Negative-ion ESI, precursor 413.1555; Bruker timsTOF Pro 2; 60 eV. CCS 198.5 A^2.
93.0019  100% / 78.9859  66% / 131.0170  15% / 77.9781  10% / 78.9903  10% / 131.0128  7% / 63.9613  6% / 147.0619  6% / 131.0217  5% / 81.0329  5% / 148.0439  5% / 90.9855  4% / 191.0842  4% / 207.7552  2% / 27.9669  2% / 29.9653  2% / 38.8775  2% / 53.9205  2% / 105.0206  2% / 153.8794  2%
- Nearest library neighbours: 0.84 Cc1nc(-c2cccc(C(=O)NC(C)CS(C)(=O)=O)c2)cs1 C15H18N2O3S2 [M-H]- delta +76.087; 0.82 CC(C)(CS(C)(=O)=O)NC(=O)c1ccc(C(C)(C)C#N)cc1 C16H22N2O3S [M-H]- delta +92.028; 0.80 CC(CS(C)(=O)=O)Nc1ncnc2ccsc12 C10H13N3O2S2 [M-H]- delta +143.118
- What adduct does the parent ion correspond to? [M+HCOO]-
- Neutral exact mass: 368.1570
- Formulas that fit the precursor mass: C18H25FN2O3S (+0.8 ppm), C17H24N2O7 (-2.9 ppm), C13H25F5N2O2S (+4.4 ppm), C17H28Cl2F2N2 (-6.7 ppm), C14H26F5O3P (+9.0 ppm); 82 CHNOPSFCl formulas within 10 ppm
- Proposed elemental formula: C18H25FN2O3S
- Substructure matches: sulfone; urea; benzene ring; pyrrolidine; aryl fluoride
- SMILES: CC1(Cc2ccc(F)cc2)CCCN1C(=O)NC1CCCS(=O)(=O)C1
